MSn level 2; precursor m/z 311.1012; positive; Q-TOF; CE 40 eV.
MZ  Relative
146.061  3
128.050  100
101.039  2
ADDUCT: [M+H]+
FORMULA: C15H13F3N2O2
RDBE: 9
GROUPS: amide, alcohol, benzene ring, pyridine, pyrrolidine, trifluoromethyl
SMILES: O=C(c1ccc2ccccc2n1)N1CCC(O)(C(F)(F)F)C1
